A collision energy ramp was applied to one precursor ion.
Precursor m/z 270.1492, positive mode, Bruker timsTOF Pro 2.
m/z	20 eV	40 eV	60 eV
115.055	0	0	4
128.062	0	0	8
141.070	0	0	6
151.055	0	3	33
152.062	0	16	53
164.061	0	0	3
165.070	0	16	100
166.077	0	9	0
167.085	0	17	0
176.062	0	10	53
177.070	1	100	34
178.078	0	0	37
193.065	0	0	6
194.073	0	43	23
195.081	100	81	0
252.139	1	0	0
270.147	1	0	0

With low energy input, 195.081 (C14H11O+) is the prominent product ion; with high energy input, 165.070 (C13H9+) is.
What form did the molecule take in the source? [M+H]+
Proposed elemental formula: C17H19NO2
Which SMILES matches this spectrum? C(c1ccccc1)c1ccccc1C(=O)NCC(C)O
